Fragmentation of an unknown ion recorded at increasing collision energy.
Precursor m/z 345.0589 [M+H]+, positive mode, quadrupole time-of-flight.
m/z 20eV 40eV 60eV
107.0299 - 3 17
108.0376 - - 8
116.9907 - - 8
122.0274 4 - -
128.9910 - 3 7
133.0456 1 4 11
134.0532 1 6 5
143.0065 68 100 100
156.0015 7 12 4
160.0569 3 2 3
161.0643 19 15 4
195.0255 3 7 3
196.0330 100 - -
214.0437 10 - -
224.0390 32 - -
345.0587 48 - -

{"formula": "C13H14ClFN4O2S", "smiles": "O=S(=O)(NCc1cn(Cc2ccc(Cl)c(F)c2)nn1)C1CC1"}
